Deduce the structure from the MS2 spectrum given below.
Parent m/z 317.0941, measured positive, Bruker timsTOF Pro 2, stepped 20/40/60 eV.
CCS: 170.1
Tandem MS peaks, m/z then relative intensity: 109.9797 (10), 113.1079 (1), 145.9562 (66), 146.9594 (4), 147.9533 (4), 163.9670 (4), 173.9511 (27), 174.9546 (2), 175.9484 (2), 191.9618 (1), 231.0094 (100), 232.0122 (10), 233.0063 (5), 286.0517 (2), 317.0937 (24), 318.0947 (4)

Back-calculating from [M+H]+, 317.0941 - 1.0073 yields a neutral mass of 316.0868 Da.
69 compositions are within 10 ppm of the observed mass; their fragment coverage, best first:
C13H18Cl2N4O +3.3 ppm, 87%
C12H18ClN4O2P +3.9 ppm, 87%
C8H17FN4O6S +4.9 ppm, 83%
Candidate C13H18Cl2N4O preferred (+3.3 ppm, RDBE 6); candidates such as C12H18ClN4O2P achieve the same coverage only with more heteroatom kinds.
Annotated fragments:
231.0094 C9H9Cl2N2O+, loss of C4H10N2
173.9511 C6H2Cl2NO+, loss of C7H17N3
145.9562 C5H2Cl2N+, loss of C8H17N3O
109.9797 C5HClN+, loss of C8H18ClN3O
Bond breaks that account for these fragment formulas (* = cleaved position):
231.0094 *CCN(C)C(=O)c1ncc(Cl)cc1Cl
173.9511 *C(=O)c1ncc(Cl)cc1Cl
145.9562 *c1ncc(Cl)cc1Cl
Our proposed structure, CN(CCN1CCNCC1)C(=O)c1ncc(Cl)cc1Cl, matches the formula C13H18Cl2N4O.
